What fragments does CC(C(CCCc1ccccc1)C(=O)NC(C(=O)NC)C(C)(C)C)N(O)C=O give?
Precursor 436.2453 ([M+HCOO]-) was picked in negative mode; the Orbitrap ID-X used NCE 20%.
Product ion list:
390.2386:100 44.9980:64 329.2224:43 344.2332:15 303.2068:13 60.0089:13 169.0982:9 362.2434:6 398.1836:2
